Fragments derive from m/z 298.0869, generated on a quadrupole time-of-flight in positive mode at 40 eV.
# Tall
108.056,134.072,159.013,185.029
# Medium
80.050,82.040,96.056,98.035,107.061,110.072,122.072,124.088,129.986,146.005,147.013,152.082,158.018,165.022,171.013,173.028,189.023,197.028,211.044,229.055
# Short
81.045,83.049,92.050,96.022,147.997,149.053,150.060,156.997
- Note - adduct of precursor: [M+H]+
- Best-fit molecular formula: C12H13ClFN5O
- Structure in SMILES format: C(Nc1ncc(Cl)cc1F)C1CCC(c2ncn[nH]2)O1
